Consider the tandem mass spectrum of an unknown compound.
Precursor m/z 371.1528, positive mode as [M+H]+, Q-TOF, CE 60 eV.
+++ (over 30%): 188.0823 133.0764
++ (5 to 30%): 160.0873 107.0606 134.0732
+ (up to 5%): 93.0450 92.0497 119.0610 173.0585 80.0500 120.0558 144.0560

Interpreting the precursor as [M+H]+ gives M = 371.1528 - 1.0073, i.e. 370.1455 Da.
formula_candidates=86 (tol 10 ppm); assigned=C19H19FN4O3; error=+3.8 ppm; rdbe=12
Given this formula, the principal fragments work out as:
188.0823 C10H10N3O+, loss of C9H10FNO2
160.0873 C9H10N3+, loss of C10H10FNO3
Suggested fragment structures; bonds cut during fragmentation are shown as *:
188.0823 *C(=O)c1c(C)nn2c(C)cc(C)nc12
160.0873 *c1c(C)nn2c(C)cc(C)nc12
Best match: 2-(4-fluorophenyl)-3-({2,5,7-trimethylpyrazolo[1,5-a]pyrimidin-3-yl}formamido)propanoic acid (C19H19FN4O3), SMILES Cc1cc(C)n2nc(C)c(C(=O)NCC(C(=O)O)c3ccc(F)cc3)c2n1
Can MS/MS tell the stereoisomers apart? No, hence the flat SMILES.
